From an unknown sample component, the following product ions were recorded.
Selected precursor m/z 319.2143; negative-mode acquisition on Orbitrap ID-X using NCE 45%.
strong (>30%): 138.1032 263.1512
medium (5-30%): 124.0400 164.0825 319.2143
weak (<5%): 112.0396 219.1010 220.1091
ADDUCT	[M-H]-
FORMULA	C17H28N4O2
SMILES	CN1CC(C(=O)Nc2cc(C(C)(C)C)nn2C(C)(C)C)CC1=O
